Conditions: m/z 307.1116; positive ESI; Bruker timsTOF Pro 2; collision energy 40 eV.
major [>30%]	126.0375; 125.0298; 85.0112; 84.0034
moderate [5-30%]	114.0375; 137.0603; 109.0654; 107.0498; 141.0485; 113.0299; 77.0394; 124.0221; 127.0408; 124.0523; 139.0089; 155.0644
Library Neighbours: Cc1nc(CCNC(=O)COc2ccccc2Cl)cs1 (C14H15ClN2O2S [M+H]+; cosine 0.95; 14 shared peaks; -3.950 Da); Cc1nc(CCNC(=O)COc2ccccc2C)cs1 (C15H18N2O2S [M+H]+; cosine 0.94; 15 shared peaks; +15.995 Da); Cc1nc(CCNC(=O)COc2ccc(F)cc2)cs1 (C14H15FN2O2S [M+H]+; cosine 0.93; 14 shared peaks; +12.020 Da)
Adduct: [M+H]+
Neutral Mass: 306.1038
Formula: C15H18N2O3S
Smiles: c1(C)nc(CCNC(=O)COc2ccc(OC)cc2)cs1
